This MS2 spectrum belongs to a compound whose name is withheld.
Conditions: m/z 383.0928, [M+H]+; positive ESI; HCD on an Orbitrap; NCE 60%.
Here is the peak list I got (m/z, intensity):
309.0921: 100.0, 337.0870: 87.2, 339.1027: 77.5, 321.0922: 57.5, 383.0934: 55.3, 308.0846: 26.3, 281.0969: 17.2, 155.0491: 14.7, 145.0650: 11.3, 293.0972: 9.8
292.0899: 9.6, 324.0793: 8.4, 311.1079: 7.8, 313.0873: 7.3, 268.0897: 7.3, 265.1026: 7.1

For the [M+H]+ case the neutral comes to 383.0928 - 1.0073 = 382.0855 Da.
The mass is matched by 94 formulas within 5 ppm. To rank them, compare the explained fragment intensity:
C10H19F4N4O3PS +0.9 ppm, 97%
C17H20ClN2O4P +1.6 ppm, 97%
C24H14O5 +3.7 ppm, 97%
C11H13F3N6O6 +1.7 ppm, 96%
Parsimony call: C24H14O5 (+3.7 ppm, RDBE 18) beats C17H20ClN2O4P, which covers the fragments equally but needs more heteroatom kinds.
Reading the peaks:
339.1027 C23H15O3+, loss of carbon dioxide (CO2)
337.0870 C23H13O3+, loss of formic acid (or H2O + CO) (CH2O2)
321.0922 C23H13O2+, loss of CH2O3
309.0921 C22H13O2+, loss of C2H2O3
308.0846 C22H12O2+, loss of C2H3O3
Ontology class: 1-benzopyrans
Answer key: Resorcinolnaphthalein (C24H14O5); SMILES O=C1OC2(c3ccc(O)cc3Oc3cc(O)ccc32)c2cccc3cccc1c23
